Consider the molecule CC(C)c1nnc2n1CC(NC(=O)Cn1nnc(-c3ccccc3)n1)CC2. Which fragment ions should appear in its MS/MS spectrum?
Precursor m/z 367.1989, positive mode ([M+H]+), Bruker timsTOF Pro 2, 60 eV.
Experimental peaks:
77.038 (19, C6H5+), 104.050 (53), 122.072 (20, C6H8N3+), 125.095 (71), 138.103 (51, C7H12N3+), 148.087 (23, C8H10N3+), 149.094 (20), 150.102 (25, C8H12N3+), 164.119 (100, C9H14N3+), 191.093 (26, C9H11N4O+), 192.100 (17), 207.124 (80, C10H15N4O+)
CCS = 180.2
